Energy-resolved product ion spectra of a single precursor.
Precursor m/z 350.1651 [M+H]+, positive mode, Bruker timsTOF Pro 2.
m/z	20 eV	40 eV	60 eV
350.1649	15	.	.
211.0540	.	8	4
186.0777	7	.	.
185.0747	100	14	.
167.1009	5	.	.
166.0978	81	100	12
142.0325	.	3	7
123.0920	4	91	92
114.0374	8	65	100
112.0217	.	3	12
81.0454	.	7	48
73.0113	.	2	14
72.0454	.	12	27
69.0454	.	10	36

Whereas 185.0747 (C8H13N2OS+) is the most intense fragment under gentle conditions, 114.0374 (C5H8NS+) prevails under harsh ones.
fragments	185.0747 C8H13N2OS+; 166.0978 C8H12N3O+; 123.0920 C7H11N2+; 114.0374 C5H8NS+; 112.0217 C5H6NS+; 81.0454 C4H5N2+; 72.0454 C3H6NO+; 69.0454 C3H5N2+
formula	C16H23N5O2S
smiles	Cc1csc(C2CN(C(=O)NCC(C)Cn3cccn3)CCO2)n1
name	2-(4-methyl-1,3-thiazol-2-yl)-N-[2-methyl-3-(1H-pyrazol-1-yl)propyl]morpholine-4-carboxamide
